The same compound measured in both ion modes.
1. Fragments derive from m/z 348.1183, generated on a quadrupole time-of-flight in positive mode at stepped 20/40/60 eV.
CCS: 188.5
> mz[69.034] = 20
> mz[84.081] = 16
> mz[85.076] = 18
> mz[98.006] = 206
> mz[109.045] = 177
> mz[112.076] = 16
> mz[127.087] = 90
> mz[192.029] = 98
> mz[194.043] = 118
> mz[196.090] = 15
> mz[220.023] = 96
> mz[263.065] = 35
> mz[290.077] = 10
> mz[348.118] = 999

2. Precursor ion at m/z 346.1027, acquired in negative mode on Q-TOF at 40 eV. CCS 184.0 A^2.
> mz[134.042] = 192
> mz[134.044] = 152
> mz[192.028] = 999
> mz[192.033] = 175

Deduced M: 347.1110 from 348.1183 as [M+H]+; 347.1100 from 346.1027 as [M-H]-.
1. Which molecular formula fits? C17H18FN3O2S
2. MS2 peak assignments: from the [M+H]+ precursor, 220.023 C11H7FNOS+; 194.043 C10H9FNS+; 192.029 C10H7FNS+; 109.045 C7H6F+; 98.006 C4H4NS+
3. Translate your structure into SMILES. CC1(C)C(=O)NCCN1C(=O)c1cnc(Cc2ccc(F)cc2)s1
